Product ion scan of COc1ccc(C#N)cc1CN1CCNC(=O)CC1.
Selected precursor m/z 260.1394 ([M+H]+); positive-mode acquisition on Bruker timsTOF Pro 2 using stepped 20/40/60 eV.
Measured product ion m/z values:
89.039: 58 (C7H5+) | 90.034: 3 (C6H4N+) | 91.055: 3 (C7H7+) | 116.050: 90 (C8H6N+) | 118.065: 6 (C8H8N+) | 144.055: 3 | 146.060: 100 (C9H8NO+) | 218.129: 17 (C12H16N3O+) | 260.140: 9 (C14H18N3O2+)
Collision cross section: 163.9
